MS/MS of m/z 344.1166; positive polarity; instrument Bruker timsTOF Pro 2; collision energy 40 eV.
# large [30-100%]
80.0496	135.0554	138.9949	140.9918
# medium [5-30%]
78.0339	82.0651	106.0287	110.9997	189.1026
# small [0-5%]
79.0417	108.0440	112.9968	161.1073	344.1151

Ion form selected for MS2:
[M+H]+
Write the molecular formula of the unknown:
C18H18ClN3O2
Can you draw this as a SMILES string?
c1cccc(Cl)c1C(=O)NC1CCN(C(=O)c2ccncc2)CC1
Proper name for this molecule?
2-chloro-N-[1-(pyridine-4-carbonyl)piperidin-4-yl]benzamide
